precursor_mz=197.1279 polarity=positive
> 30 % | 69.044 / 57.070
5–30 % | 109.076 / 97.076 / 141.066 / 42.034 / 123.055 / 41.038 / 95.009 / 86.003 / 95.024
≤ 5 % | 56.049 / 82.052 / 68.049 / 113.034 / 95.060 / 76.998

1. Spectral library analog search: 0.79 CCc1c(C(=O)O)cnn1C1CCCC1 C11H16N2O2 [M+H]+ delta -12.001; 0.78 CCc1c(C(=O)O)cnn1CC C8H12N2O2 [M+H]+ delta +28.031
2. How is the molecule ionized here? [M+H]+
3. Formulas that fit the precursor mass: C5H17ClN6 (+1.5 ppm), C10H16N2O2 (-2.8 ppm)
4. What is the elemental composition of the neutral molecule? C10H16N2O2
5. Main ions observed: 109.076 C6H9N2+; 69.044 C3H5N2+; 57.070 C4H9+
6. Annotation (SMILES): CCc1c(C(=O)O)cnn1C(C)(C)C
7. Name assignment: 1-tert-butyl-5-ethyl-1H-pyrazole-4-carboxylic acid
8. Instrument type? Orbitrap ID-X
9. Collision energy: 60% (normalized)
